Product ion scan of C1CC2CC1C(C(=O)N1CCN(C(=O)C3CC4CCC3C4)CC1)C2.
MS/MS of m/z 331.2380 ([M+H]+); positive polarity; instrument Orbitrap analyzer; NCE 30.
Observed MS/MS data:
# Mass Intensity
87.092 14
95.086 48
123.080 13
209.165 100
331.238 4
